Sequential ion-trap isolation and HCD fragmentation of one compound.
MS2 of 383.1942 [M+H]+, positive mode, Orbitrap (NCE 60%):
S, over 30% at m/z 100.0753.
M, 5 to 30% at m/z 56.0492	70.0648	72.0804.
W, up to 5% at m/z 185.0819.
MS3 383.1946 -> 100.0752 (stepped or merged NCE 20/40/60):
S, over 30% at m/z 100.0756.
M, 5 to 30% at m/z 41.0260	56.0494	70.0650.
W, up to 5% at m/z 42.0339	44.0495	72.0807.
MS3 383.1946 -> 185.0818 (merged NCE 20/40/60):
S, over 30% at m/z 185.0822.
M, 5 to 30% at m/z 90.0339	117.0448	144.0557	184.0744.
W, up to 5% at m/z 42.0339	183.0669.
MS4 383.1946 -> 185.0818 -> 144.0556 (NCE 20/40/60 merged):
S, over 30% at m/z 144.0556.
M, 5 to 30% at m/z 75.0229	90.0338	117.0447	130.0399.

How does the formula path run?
C18H23N8O2+ -(C13H13N7O)-> C5H10NO+
1. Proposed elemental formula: C18H22N8O2
2. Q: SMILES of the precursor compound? O=C(CN1CCOCC1)N1CCN(c2nc3ccccc3n3nnnc23)CC1
